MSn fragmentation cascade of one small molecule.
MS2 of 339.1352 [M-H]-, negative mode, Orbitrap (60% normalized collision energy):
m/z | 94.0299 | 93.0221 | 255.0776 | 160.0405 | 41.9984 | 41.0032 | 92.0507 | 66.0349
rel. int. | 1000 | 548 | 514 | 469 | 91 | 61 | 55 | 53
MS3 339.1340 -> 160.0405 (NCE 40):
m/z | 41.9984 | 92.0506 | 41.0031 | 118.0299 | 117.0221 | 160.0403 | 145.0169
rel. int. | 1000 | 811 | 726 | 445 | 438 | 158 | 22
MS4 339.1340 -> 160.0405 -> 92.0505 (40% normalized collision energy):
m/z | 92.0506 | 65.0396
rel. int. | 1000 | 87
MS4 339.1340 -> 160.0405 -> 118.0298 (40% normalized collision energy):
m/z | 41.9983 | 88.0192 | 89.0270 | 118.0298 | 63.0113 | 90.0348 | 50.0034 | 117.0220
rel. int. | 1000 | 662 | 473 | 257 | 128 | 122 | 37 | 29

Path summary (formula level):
C19H19N2O4- -(C10H13NO2)-> C9H6NO2- -(C3O2)-> C6H6N-
C19H19N2O4- -(C10H13NO2)-> C9H6NO2- -(C2H2O)-> C7H4NO-
1. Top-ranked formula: C19H20N2O4
2. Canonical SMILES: CC(=O)c1ccc(NC(=O)c2ccnc(OC3CCOCC3)c2)cc1
3. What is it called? N-(4-acetylphenyl)-2-(oxan-4-yloxy)pyridine-4-carboxamide
